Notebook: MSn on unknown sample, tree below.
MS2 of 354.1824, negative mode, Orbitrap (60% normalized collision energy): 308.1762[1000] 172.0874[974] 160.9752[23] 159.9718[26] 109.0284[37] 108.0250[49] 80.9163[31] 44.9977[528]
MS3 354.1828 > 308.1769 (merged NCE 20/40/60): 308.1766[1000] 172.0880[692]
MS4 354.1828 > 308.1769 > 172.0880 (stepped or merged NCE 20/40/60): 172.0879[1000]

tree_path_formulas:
C20H24N3O3- -(CH2O2)-> C19H22N3O- -(C9H12O)-> C10H10N3-
- Name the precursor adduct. [M+HCOO]-
- State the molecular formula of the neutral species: C19H23N3O
- Which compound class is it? Organoheterocyclic compounds > Diazanaphthalenes > Benzodiazines
- Enter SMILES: Cc1nc2ccc(NC(=O)CC3CC4CCC3C4)cc2nc1C
